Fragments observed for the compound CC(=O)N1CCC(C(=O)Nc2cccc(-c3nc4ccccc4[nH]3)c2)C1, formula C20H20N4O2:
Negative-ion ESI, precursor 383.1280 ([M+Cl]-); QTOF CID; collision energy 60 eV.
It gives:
- S [above 30% of base peak]: 208.0878 [C13H10N3-]
- M [5-30%]: 108.0461 [C6H6NO-] 305.1403 [C18H17N4O-]
